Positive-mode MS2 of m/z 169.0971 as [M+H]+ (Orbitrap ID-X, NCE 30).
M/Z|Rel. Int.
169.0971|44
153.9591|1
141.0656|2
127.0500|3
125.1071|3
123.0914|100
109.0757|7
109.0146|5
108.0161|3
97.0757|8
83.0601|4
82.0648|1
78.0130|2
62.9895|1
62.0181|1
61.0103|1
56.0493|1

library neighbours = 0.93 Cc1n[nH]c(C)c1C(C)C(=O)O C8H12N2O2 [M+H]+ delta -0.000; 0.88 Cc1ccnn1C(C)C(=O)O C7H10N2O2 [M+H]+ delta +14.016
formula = C8H12N2O2
fragments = 123.0914 C7H11N2+; 109.0757 C6H9N2+; 97.0757 C5H9N2+
smiles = Cc1nn(C)c(C)c1CC(=O)O
